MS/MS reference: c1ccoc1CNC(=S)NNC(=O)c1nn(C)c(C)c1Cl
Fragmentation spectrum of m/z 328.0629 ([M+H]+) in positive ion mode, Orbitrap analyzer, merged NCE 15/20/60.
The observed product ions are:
m/z | intensidade | atribuição
81.0332 | 999 | C5H5O+
189.0537 | 419 | C6H10ClN4O+
175.0267 | 402 | 
157.0160 | 372 | C6H6ClN2O+
328.0628 | 220 | C12H15ClN5O2S+
53.0383 | 133 | C4H5+
174.0429 | 61 | C6H9ClN3O+
231.0102 | 57 | C7H8ClN4OS+
56.0492 | 21 | 
